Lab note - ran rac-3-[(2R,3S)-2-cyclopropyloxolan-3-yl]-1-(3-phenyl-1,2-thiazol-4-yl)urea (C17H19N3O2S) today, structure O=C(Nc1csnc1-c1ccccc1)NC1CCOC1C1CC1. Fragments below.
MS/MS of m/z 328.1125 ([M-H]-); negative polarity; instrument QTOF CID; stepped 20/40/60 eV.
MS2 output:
Big peaks, above 30% of base peak: 70.9844, 71.9922, 175.0335
Mid-size peaks, 5-30%: 328.1135
